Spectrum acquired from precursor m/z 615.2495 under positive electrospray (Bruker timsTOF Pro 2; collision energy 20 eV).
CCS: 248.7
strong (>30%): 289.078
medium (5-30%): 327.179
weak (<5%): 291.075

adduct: [2M+Na]+
neutral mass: 296.1292
formula: C15H21ClN2O2
